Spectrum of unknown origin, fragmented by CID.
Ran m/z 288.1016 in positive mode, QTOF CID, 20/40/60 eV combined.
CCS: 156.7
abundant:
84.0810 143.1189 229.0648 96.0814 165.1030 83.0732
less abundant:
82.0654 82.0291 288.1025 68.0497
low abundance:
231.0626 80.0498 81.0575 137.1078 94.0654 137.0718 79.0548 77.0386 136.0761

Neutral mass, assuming [M+H]+: 288.1016 - 1.0073 = 287.0943 Da.
Note: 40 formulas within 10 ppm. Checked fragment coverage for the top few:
C11H17N3O4S +1.2 ppm, 99%
C10H15FN5O2P -1.4 ppm, 99%
C14H14ClN5 +1.9 ppm, 99%
C11H15ClFN5O -2.1 ppm, 99%
C11H14FN3O5 +9.0 ppm, 99%
Explained-intensity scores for C11H17N3O4S and C14H14ClN5 are indistinguishable; the molecular formula is C11H17N3O4S (+1.2 ppm, RDBE 5).
Reading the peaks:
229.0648 C9H13N2O3S+, loss of C2H5NO
143.1189 C7H15N2O+, loss of C4H3NO3S
96.0814 C6H10N+, loss of C5H8N2O4S
84.0810 C5H10N+, loss of C6H8N2O4S; tetrahydropyridinium (piperidine type)
83.0732 C5H9N+, loss of C6H9N2O4S
Fragments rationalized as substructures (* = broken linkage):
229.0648 *C1CCCCN1S(=O)(=O)Cc1ccon1
143.1189 *N1CCCCC1C(=O)NC
84.0810 *C1CCCCN1*
83.0732 *C1CCCCN1*
These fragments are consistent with N-methyl-1-[(1,2-oxazol-3-yl)methanesulfonyl]piperidine-2-carboxamide, C11H17N3O4S (CNC(=O)C1CCCCN1S(=O)(=O)Cc1ccon1).
